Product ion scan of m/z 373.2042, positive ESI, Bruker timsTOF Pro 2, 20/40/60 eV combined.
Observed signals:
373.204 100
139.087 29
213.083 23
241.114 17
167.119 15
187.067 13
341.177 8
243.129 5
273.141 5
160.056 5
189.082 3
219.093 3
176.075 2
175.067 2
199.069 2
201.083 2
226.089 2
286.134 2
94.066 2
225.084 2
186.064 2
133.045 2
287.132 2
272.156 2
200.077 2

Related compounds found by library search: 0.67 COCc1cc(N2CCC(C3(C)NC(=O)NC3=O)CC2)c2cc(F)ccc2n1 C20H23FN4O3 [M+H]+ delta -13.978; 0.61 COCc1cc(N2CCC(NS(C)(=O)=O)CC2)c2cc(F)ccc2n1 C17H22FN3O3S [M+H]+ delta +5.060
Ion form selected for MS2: [M+H]+
Formula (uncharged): C20H25FN4O2
Interpreted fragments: 241.114 C15H14FN2+, 213.083 C13H10FN2+, 187.067 C11H8FN2+
Canonical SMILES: c1cc2nc(COC)cc(N3CCC(N4CCCNC4=O)CC3)c2cc1F
